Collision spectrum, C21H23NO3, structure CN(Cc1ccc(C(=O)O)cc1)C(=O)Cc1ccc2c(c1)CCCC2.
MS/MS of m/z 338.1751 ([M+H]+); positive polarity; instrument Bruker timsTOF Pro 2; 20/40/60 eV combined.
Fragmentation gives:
      Peak       Mass  Intensity        Ion
         1     77.039       0.14      C6H5+
         2     91.055       0.04      C7H7+
         3    105.070       0.04      C8H9+
         4    107.050       0.90     C7H7O+
         5    117.070       0.07      C9H9+
         6    135.044       0.89    C8H7O2+
         7    145.102       0.43    C11H13+
         8    166.087       0.13  C9H12NO2+
         9    320.165       0.06 C21H22NO2+
        10    338.176       1.00 C21H24NO3+
CCS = 191.1
